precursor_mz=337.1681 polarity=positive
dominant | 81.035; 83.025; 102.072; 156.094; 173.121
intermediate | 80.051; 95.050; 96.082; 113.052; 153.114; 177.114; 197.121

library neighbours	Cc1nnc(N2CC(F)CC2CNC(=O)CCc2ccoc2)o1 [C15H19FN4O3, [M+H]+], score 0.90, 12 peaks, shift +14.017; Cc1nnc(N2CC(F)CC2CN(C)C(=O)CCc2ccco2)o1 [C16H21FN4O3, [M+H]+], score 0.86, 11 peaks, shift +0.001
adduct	[M+H]+
neutral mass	336.1598
candidate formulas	C11H25ClN8S (-0.9 ppm), C16H21FN4O3 (+3.1 ppm), C16H29FO2S2 (+4.5 ppm), C11H21F5N4O2 (+7.0 ppm), C15H29ClN2O2S (-8.9 ppm); 42 CHNOPSFCl formulas within 10 ppm
formula	C16H21FN4O3
precursor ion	C16H22FN4O3+
fragments	197.121 C9H14FN4+, 173.121 C7H14FN4+, 156.094 C7H11FN3+, 102.072 C5H9FN+, 96.082 C6H10N+
smiles	Cc1nnc(N2CC(F)CC2CN(C)C(=O)CCc2ccoc2)o1
instrument	Bruker timsTOF Pro 2
collision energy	60 eV
ccs	174.0
